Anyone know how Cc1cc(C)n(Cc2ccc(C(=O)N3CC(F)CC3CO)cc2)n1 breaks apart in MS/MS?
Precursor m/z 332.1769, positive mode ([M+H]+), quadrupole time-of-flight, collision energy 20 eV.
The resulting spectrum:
91.0549 (8), 102.0721 (4), 190.1035 (4), 208.1141 (4), 213.1031 (42), 231.1134 (12), 236.1090 (56), 332.1775 (100)
